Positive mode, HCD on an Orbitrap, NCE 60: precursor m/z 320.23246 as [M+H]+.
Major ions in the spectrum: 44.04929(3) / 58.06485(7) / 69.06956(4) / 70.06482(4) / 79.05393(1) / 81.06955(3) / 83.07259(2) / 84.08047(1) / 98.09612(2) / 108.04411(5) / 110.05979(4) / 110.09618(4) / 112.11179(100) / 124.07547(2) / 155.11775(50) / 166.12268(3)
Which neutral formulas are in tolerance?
C11H26FN9O (+2.3 ppm), C18H29N3O2 (-2.5 ppm), C11H29N9S (-4.6 ppm); 4 CHNOPSFCl formulas within 5 ppm
Suggest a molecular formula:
C18H29N3O2
Output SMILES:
CCCCOc1ccc(NC(=O)NCC2CCN(C)CC2)cc1
